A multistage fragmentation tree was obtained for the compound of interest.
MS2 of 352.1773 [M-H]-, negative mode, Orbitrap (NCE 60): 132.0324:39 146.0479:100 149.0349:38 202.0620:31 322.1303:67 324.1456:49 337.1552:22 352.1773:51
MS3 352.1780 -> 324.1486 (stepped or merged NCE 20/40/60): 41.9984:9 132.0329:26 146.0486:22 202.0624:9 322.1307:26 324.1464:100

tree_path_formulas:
C19H22N5O2- -(C2H4)-> C17H18N5O2-
Question: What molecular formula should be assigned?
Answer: C19H23N5O2
Question: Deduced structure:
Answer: CCn1cc(C2CCN(C(=O)c3ccc4[nH]c(=O)n(C)c4c3)CC2)cn1
